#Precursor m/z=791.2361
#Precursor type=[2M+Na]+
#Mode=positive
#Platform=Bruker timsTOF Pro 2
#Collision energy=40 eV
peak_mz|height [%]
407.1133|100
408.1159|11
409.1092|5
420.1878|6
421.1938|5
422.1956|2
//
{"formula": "C21H21ClN2O3", "fragments": "407.1133 C21H21ClN2NaO3+"}
